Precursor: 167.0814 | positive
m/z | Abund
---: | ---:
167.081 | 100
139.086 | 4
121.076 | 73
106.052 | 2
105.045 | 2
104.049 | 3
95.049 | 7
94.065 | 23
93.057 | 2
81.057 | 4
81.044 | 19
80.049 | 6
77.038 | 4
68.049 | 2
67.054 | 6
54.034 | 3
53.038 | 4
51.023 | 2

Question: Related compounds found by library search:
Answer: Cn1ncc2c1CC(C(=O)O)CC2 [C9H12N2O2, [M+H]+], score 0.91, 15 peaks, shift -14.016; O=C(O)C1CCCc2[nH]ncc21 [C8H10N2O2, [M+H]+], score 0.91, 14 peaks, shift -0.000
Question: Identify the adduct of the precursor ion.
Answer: [M+H]+
Question: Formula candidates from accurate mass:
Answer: C8H10N2O2 (-0.6 ppm)
Question: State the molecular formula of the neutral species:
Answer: C8H10N2O2
Question: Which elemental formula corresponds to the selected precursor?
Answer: C8H11N2O2+
Question: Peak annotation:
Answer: 121.076 C7H9N2+, 94.065 C6H8N+, 81.044 C4H5N2+, 80.049 C5H6N+, 67.054 C5H7+
Question: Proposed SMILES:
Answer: O=C(O)C1CCc2cn[nH]c2C1
Question: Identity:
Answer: 4,5,6,7-tetrahydro-1H-indazole-6-carboxylic acid
Question: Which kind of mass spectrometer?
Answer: Orbitrap ID-X, MSn scans merged into one pseudo-MS2
Question: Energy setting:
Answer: NCE 15/20/30/40/60 merged
